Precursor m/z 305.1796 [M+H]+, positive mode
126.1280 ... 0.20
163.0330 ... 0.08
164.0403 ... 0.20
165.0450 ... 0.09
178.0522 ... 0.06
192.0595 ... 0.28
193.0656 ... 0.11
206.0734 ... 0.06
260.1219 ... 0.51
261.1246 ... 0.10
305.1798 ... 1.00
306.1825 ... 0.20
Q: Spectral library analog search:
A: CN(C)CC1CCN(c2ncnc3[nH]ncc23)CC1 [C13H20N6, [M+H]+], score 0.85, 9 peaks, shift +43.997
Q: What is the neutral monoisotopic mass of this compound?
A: 304.1722
Q: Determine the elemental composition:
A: C16H24N4S
Q: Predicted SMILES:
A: CCc1cc2c(N3CCC(CN(C)C)CC3)ncnc2s1
Q: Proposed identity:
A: [(1-{6-ethylthieno[2,3-d]pyrimidin-4-yl}piperidin-4-yl)methyl]dimethylamine
Q: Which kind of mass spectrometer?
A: Bruker timsTOF Pro 2
Q: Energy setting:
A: stepped 20/40/60 eV
Q: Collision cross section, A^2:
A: 177.5
